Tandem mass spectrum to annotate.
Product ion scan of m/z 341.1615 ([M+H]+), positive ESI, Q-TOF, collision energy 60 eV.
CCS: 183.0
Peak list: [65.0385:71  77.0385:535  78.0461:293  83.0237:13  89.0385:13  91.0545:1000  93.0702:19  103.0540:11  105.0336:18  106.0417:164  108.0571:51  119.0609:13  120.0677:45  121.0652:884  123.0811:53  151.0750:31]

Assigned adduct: [M+H]+. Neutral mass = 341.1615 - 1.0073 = 340.1542 Da.
50 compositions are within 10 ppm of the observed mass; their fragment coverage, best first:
C11H20N10OS 0.0 ppm, 100%
C15H21FN4O4 -1.4 ppm, 100%
C18H20N4O3 +2.0 ppm, 100%
C16H25N2O4P -2.9 ppm, 100%
C17H25ClN2O3 -3.4 ppm, 100%
Both C18H20N4O3 and C11H20N10OS account for the product ions equally. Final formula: C18H20N4O3 (+2.0 ppm, RDBE 11).
Top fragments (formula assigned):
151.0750 C9H11O2+, loss of C9H10N4O
123.0811 C8H11O+, loss of C10H10N4O2
121.0652 C8H9O+, loss of C10H12N4O2
91.0545 C7H7+, loss of C11H14N4O3; benzyl/tropylium
78.0461 C6H6+, loss of C12H15N4O3
77.0385 C6H5+, loss of C12H16N4O3; phenyl
Conclusion: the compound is COc1ccc(OC)c(CN(C)c2cc(-c3nc(C)no3)ccn2)c1, formula C18H20N4O3.
